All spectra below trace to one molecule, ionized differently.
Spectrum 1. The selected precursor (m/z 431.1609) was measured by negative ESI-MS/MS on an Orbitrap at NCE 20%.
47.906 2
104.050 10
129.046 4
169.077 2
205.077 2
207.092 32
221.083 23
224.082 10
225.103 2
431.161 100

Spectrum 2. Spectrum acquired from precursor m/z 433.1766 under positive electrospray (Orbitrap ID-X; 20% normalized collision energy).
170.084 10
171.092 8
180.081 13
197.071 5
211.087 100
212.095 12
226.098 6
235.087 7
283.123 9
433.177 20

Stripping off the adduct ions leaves 432.1682 from 431.1609 as [M-H]-, 432.1693 from 433.1766 as [M+H]+.
- Which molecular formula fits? C26H20N6O
- Give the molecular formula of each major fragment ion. from the [M+H]+ precursor, 212.095 C13H12N2O+; 211.087 C13H11N2O+; 197.071 C12H9N2O+; 171.092 C11H11N2+; 170.084 C11H10N2+
- Compound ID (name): IWP-O1
- Best-matching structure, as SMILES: c1nc(NC(=O)Cn2nnc(-c3ccncc3)c2-c2ccccc2)ccc1-c1ccccc1
